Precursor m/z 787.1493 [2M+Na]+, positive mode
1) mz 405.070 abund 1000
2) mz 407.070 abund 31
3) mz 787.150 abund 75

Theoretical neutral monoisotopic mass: 382.0799
So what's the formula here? C17H16F2N2O4S
Elemental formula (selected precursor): C34H32F4N4NaO8S2+
Total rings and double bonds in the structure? 10
Instrument: Bruker timsTOF Pro 2
Energy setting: 20 eV
Collision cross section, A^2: 260.9
